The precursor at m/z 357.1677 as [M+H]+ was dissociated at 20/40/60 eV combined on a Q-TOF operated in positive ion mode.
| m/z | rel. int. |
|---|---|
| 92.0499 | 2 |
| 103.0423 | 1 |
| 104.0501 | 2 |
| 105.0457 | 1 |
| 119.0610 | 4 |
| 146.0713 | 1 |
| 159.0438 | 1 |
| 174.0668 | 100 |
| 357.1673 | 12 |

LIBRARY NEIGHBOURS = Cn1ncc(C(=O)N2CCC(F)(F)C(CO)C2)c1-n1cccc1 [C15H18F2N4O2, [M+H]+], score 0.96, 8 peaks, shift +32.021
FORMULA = C17H20N6O3
PRECURSOR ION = C17H21N6O3+
SMILES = c1(C(=O)N2CC(O)C(Oc3cnn(C)c3)C2)cnn(C)c1-n1cccc1
